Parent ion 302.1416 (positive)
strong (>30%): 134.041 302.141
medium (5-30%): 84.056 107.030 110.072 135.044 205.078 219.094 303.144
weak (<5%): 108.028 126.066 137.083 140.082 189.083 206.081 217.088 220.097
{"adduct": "[M+H]+", "formula": "C15H16FN5O", "precursor_ion": "C15H17FN5O+", "fragments": "219.094 C12H12FN2O+, 205.078 C11H10FN2O+, 134.041 C8H5FN+, 107.030 C7H4F+, 84.056 C3H6N3+", "smiles": "Cn1cnnc1C1CN(Cc2ccc(C#N)cc2F)CCO1", "instrument": "Bruker timsTOF Pro 2", "collision_energy": "20/40/60 eV combined", "ccs": "169.8"}
